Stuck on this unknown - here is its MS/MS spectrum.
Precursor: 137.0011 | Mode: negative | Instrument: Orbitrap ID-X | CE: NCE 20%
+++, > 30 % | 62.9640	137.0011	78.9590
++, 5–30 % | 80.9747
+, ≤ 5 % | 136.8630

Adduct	[M-H]-
Formula	C3H7O4P
Smiles	O1C(C)C1P(=O)(O)O
Name	Fosfomycin
